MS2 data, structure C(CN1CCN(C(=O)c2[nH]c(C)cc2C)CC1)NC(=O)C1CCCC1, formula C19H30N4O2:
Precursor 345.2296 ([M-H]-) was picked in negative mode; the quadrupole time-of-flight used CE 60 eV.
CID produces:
abundant [30-100%]: m/z 94.0670 [C6H8N-], 112.0770 [C6H10NO-]
less abundant [5-30%]: m/z 155.1177 [C8H15N2O-], 204.1121
low abundance [0-5%]: m/z 119.0617 [C7H7N2-], 180.1154 [C9H14N3O-], 224.1770 [C12H22N3O-]
